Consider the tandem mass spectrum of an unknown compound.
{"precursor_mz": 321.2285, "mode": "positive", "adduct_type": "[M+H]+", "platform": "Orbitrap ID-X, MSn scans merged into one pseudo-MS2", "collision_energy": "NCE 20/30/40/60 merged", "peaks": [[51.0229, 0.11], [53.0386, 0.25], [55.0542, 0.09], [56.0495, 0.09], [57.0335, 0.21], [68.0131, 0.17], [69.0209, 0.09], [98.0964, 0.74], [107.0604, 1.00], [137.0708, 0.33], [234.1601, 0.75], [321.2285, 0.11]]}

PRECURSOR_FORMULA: C17H29N4O2+. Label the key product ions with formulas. 234.1601 C13H20N3O+; 137.0708 C7H9N2O+; 107.0604 C6H7N2+; 98.0964 C6H12N+; 53.0386 C4H5+. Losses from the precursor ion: C4H9NO (morpholine) to 234.1601. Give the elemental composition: C17H28N4O2. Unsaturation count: 6. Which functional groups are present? tertiary amine, piperidine, morpholine, pyrazole. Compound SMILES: C1CCN(Cc2n[nH]c3c2COCC3)C(CN2CCOCC2)C1.
